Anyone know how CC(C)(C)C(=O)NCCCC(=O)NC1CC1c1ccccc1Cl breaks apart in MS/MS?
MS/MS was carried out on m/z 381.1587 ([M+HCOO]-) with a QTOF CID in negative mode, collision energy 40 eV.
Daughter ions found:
strong (>30%): 100.0769 [C5H10NO-] 140.1078 [C8H14NO-] 167.1188 [C9H15N2O-] 168.1030 [C9H14NO2-]
medium (5-30%): 149.0168 [C9H6Cl-] 185.1298 [C9H17N2O2-] 318.1267 [C18H21ClNO2-] 335.1517 [C18H24ClN2O2-]
Ion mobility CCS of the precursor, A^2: 198.1
